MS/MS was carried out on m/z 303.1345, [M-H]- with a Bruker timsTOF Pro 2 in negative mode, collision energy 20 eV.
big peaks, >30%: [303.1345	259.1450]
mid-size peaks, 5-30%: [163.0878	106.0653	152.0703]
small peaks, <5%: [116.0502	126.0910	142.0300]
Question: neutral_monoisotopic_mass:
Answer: 304.1423
Question: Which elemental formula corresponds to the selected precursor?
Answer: C16H19N2O4-
Question: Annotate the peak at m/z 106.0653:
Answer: C7H8N-
Question: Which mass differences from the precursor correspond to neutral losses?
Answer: CO2 (carbon dioxide) to 259.1450
Question: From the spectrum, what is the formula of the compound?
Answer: C16H20N2O4
Question: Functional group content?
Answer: carboxylic acid, amide, lactam, benzene ring
Question: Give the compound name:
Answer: 3-methyl-5-[2-(2-oxoazepan-1-yl)acetamido]benzoic acid
Question: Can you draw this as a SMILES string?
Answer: Cc1cc(NC(=O)CN2CCCCCC2=O)cc(C(=O)O)c1
